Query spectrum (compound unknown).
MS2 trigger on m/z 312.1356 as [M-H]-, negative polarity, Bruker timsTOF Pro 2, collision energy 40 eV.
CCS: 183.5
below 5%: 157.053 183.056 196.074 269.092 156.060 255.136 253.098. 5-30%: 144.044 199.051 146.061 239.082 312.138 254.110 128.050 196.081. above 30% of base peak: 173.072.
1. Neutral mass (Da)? 313.1426
2. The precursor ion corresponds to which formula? C17H18N3O3-
3. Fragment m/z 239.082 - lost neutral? C3H7NO
4. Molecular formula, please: C17H19N3O3
5. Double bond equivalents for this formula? 10
6. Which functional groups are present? amide, secondary amine, benzene ring, pyridine, pyrrolidine
7. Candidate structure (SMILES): O=C(NCc1cc(=O)[nH]c2ccccc12)C12CNCC1COC2
